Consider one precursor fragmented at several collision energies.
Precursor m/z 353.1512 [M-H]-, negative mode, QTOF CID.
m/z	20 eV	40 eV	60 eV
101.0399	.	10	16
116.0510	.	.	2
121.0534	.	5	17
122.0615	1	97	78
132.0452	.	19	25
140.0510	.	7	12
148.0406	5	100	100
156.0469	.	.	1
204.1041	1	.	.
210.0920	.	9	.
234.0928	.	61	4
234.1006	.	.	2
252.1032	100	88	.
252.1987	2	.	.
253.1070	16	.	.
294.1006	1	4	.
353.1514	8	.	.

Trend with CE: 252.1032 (C16H14NO2-) dominant early, 148.0406 (C8H6NO2-) dominant late.
{"fragments": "252.1032 C16H14NO2-, 234.0928 C16H12NO-, 148.0406 C8H6NO2-, 140.0510 C10H6N-, 132.0452 C8H6NO-, 122.0615 C7H8NO-, 121.0534 C7H7NO-, 101.0399 C8H5-", "formula": "C20H22N2O4", "smiles": "Cc1ccc(O)c(NC(=O)C(Cc2ccccc2)N2CCCOC2=O)c1", "name": "N-(2-hydroxy-5-methylphenyl)-2-(2-oxo-1,3-oxazinan-3-yl)-3-phenylpropanamide"}
